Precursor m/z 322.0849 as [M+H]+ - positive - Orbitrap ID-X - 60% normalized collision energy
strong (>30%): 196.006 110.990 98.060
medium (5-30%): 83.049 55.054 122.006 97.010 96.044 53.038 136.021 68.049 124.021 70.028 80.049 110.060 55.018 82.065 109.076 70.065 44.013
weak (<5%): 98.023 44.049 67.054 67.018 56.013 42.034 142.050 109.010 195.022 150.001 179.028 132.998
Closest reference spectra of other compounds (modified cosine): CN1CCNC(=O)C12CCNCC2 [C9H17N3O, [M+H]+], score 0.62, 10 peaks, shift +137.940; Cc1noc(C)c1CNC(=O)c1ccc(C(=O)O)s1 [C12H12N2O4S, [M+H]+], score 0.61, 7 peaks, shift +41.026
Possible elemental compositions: C14H15N3O4S (-2.2 ppm), C14H21ClFNS2 (-3.7 ppm), C22H11NO2 (-4.2 ppm), C13H13FN5O2P (-4.6 ppm); 35 CHNOPSFCl formulas within 5 ppm
Elemental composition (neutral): C14H15N3O4S
Major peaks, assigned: 122.006 C6H4NS+; 98.060 C5H8NO+; 96.044 C5H6NO+; 83.049 C5H7O+; 55.054 C4H7+
SMILES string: NC(=O)C1(O)CCN(C(=O)c2cc(-c3cccs3)on2)CC1
